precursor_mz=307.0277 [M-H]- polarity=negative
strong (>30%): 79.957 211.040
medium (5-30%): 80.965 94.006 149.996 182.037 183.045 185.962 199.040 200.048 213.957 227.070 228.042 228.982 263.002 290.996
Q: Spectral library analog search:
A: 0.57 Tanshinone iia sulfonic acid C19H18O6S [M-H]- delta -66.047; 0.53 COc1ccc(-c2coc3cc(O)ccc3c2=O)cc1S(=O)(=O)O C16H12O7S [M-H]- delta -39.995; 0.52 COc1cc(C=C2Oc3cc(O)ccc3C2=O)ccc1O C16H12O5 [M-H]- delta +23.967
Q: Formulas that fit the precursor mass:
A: C16H9N2O3P (-0.3 ppm), C14H12O6S (-1.6 ppm), C13H10FN2O4P (-4.0 ppm); 41 CHNOPSFCl formulas within 5 ppm
Q: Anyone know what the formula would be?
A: C14H12O6S
Q: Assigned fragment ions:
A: 290.996 C13H7O6S-; 263.002 C12H7O5S-; 213.957 C7H2O6S-; 211.040 C13H7O3-; 183.045 C12H7O2-; 182.037 C12H6O2-; 80.965 HO3S-; 79.957 O3S-
Q: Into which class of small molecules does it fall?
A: Benzophenones
Q: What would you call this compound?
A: Sulisobenzone
Q: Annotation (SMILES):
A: COc1cc(O)c(C(=O)c2ccccc2)cc1S(=O)(=O)O
Q: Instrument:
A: Orbitrap ID-X
Q: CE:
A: 60% (normalized)
